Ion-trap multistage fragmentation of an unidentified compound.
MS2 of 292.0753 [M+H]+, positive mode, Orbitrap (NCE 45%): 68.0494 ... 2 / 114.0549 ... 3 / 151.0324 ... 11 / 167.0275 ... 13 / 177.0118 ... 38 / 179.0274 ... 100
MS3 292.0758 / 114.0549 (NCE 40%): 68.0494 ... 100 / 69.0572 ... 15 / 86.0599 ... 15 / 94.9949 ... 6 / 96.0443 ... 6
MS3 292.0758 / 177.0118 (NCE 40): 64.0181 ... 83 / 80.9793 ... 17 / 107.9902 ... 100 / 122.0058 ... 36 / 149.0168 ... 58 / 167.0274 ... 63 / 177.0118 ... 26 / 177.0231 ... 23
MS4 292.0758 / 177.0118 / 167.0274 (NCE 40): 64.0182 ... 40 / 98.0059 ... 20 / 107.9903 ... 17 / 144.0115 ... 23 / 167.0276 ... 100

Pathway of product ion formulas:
C13H14N3O3S+, minus C8H6N2OS gives C5H8NO2+
C13H14N3O3S+, minus C5H9NO2 gives C8H5N2OS+
FORMULA: C13H13N3O3S
SMILES: Cc1nsc2ncc(C(=O)N3CCC(C(=O)O)C3)cc12
